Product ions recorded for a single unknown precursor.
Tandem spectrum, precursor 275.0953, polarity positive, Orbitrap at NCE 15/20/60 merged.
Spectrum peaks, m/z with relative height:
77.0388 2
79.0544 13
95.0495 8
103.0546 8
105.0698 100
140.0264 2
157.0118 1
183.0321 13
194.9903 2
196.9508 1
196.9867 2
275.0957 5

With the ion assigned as [M+H]+, the free molecule has mass 275.0953 - 1.0073 = 274.0880.
Candidate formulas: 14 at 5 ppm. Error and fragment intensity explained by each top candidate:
C10H12F2N4O3 +1.0 ppm, 95%
C15H15ClN2O +2.7 ppm, 95%
C14H15N2O2P +3.3 ppm, 95%
Fragment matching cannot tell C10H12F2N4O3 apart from C15H15ClN2O; the correct formula is C15H15ClN2O (+2.7 ppm, RDBE 9).
Fragment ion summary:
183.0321 C8H8ClN2O+, loss of C7H8
105.0698 C8H9+, loss of C7H7ClN2O
103.0546 C8H7+, loss of C7H9ClN2O
79.0544 C6H7+, loss of C9H9ClN2O
Fragmentation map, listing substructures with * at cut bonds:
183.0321 *CNc1cc(C(N)=O)ccc1Cl
105.0698 *Cc1ccccc1C
103.0546 *Cc1ccccc1C
79.0544 *c1ccccc1*
Final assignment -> 4-chloro-3-{[(2-methylphenyl)methyl]amino}benzamide, C15H15ClN2O, Cc1ccccc1CNc1cc(C(N)=O)ccc1Cl
